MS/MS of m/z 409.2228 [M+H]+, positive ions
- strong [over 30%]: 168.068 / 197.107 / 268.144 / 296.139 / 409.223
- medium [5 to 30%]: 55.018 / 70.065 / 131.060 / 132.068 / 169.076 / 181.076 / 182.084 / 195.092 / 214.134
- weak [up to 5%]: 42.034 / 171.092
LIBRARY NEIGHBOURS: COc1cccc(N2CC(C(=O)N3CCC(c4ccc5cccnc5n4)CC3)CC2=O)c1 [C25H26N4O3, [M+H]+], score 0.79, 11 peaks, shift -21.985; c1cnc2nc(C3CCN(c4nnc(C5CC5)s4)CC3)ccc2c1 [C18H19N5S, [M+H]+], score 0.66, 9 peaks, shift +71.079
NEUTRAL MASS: 408.2161
CANDIDATE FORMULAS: C15H32N6O5S (+0.1 ppm), C23H28N4O3 (-1.5 ppm), C14H30FN8O3P (-1.8 ppm), C16H33F4N2O3P (-2.4 ppm), C21H27F3N4O (+4.5 ppm); 38 CHNOPSFCl formulas within 5 ppm
FORMULA: C23H28N4O3
DIAGNOSTIC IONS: 70.065 = pyrrolinium (proline/pyrrolidine immonium)
SMILES: O=C(C1CC(=O)N(C2CCOCC2)C1)N1CCC(c2ccc3cccnc3n2)CC1
NAME: 4-[4-(1,8-naphthyridin-2-yl)piperidine-1-carbonyl]-1-(oxan-4-yl)pyrrolidin-2-one
INSTRUMENT: Orbitrap ID-X, MSn scans merged into one pseudo-MS2
COLLISION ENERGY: stepped or merged NCE 20/40/45/60
